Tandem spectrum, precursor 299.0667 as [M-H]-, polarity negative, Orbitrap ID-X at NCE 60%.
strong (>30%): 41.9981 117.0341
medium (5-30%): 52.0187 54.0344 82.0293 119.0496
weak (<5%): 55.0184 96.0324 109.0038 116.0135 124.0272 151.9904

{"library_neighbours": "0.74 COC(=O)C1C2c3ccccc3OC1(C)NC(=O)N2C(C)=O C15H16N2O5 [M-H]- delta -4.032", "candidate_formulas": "C10H13ClN6O3 (+0.7 ppm), C15H12N2O5 (-2.1 ppm), C9H21N2O3PS2 (+2.9 ppm), C15H18ClFOS (-3.7 ppm); 22 CHNOPSFCl formulas within 5 ppm", "formula": "C15H12N2O5", "smiles": "c1(C)ocnc1C(=O)NCc1c(C(=O)O)oc2ccccc12"}
